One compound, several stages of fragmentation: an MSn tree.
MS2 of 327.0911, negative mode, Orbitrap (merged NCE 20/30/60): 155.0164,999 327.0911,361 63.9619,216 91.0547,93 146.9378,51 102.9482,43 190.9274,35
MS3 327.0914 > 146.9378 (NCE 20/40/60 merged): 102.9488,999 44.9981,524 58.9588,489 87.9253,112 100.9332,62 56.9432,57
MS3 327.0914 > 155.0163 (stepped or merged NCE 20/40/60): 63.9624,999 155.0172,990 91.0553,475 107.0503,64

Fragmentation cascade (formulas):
C16H15N4O2S- -(C9H8N4)-> C7H7O2S-
{"adduct": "[M-H]-", "formula": "C16H16N4O2S", "smiles": "Cc1ccc(S(=O)(=O)Nn2nnc(-c3ccccc3)c2C)cc1", "name": "4-methyl-N-(5-methyl-4-phenyl-1H-1,2,3-triazol-1-yl)benzenesulfonamide"}
